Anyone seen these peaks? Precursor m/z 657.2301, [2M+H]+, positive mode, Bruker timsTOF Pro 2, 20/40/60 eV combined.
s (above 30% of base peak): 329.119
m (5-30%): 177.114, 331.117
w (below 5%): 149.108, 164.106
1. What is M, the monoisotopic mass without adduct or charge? 328.1106
2. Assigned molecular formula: C15H16N6OS
3. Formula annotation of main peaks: 329.119 C15H17N6OS+; 177.114 C9H13N4+
4. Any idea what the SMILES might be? N#Cc1ccsc1NC(=O)CN1CCn2c(nnc2C2CC2)C1
